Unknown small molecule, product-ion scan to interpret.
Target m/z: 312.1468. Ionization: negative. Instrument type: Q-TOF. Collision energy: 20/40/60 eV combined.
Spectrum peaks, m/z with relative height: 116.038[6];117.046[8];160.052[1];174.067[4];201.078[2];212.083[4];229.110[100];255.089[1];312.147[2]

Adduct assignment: [M-H]-. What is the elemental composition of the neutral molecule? C16H19N5O2. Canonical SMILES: O=C(NC1CC1)NC1CCN(C(=O)c2cccc3[nH]cnc23)C1.
